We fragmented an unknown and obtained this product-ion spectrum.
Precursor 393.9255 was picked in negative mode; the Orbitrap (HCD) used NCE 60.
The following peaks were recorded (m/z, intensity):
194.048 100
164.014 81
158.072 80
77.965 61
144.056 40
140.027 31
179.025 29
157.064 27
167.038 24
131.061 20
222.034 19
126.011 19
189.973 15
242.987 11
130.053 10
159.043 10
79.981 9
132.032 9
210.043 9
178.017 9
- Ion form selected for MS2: [M+Cl]-
- Computed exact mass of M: 358.9568
- What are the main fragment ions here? 222.034 C9H8N3O2S-; 189.973 C6H5ClNO2S-; 126.011 C6H5ClN-; 79.981 H2NO2S-; 77.965 NO2S-
- Formula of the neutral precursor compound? C9H11Cl2N3O4S2
- List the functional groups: aniline nitrogen, sulfonamide, benzene ring, aryl chloride
- Which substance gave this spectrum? methyclothiazide
- Assigned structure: CN1C(CCl)Nc2cc(Cl)c(S(N)(=O)=O)cc2S1(=O)=O
